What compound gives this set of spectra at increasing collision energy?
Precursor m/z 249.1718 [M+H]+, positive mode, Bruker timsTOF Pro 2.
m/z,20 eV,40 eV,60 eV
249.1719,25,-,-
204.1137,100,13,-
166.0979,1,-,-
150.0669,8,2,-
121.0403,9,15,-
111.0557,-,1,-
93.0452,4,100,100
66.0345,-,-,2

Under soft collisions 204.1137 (C11H14N3O+) leads; under hard collisions 93.0452 (C5H5N2+) leads.
1. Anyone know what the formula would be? C13H20N4O
2. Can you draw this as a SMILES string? CN(C)C1CCCN(C(=O)c2cccc(N)n2)C1
